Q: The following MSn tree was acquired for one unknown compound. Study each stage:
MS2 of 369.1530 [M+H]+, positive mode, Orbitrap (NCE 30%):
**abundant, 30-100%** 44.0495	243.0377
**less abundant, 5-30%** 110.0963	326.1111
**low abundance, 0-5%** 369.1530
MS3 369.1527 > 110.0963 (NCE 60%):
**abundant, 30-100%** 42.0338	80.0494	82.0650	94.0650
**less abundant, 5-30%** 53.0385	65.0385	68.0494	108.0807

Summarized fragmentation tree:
C17H20F3N4O2+ -(C10H8F3N3O2)-> C7H12N+
{"formula": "C17H19F3N4O2", "smiles": "FC(F)(F)Cn1c(=O)[nH]c2cc(C(=O)NCC3=CCN(C)CC3)ccc21"}
